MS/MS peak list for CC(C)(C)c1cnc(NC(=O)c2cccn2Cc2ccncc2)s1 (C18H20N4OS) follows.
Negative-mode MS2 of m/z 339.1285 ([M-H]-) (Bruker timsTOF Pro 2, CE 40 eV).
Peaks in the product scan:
data = [(78.035,3,"C5H4N-"),(93.046,10,"C5H5N2-"),(97.995,7,"C3H2N2S-"),(117.046,14),(130.066,5),(154.058,14,"C7H10N2S-"),(157.077,35,"C10H9N2-"),(182.072,16,"C11H8N3-"),(189.038,20),(196.088,2),(223.064,5),(225.078,100),(249.077,29),(281.050,4,"C14H9N4OS-"),(282.057,14,"C14H10N4OS-"),(291.125,4),(305.141,21),(323.099,14,"C17H15N4OS-"),(339.129,13,"C18H19N4OS-")]
Ion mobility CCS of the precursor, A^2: 187.8
